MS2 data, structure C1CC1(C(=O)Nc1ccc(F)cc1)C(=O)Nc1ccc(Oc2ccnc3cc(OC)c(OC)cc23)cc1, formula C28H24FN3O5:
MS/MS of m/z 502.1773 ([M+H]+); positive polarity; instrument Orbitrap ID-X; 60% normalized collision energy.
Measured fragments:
(187.063, 6.7) [C11H9NO2+]
(189.078, 5.2) [C11H11NO2+]
(190.050, 5.9) [C10H8NO3+]
(279.077, 6.6)
(281.094, 10.2)
(297.124, 31.4) [C17H17N2O3+]
(307.072, 15.6) [C17H11N2O4+]
(307.109, 8.5)
(308.080, 9.4)
(320.080, 3.9)
(323.103, 100.0) [C18H15N2O4+]
(391.130, 5.6) [C22H19N2O5+]
